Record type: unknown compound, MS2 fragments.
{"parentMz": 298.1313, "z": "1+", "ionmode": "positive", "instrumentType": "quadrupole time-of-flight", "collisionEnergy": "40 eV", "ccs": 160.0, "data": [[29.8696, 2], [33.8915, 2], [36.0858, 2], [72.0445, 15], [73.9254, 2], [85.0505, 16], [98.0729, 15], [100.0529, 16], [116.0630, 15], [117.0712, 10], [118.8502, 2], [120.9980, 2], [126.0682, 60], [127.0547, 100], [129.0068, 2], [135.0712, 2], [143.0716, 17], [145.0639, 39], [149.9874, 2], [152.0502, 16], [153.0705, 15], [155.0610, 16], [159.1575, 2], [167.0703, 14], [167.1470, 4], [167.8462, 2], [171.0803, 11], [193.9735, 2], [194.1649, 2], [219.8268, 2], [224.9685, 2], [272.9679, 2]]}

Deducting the [M+H]+ adduct from the precursor gives 298.1313 - 1.0073 = 297.1240 Da.
26 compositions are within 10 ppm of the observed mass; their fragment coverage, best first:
C15H15N5O2 +4.9 ppm, 81%
C13H20N3O3P -0.7 ppm, 77%
C12H16FN5O3 +1.0 ppm, 76%
C12H19N5O2S -6.5 ppm, 71%
Note: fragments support C15H15N5O2 best. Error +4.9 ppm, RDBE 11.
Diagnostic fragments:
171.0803 C12H11O+, loss of C3H5N5O
153.0705 C12H9+, loss of C3H7N5O2
145.0639 C10H9O+, loss of C5H7N5O
127.0547 C10H7+, loss of C5H9N5O2
117.0712 C9H9+, loss of C6H7N5O2
116.0630 C9H8+, loss of C6H8N5O2
85.0505 C2H5N4+, loss of C13H11NO2
72.0445 C3H6NO+, loss of C12H10N4O
Compound: O=C(Cn1cnnn1)NCCOc1cccc2ccccc12; Formula: C15H15N5O2
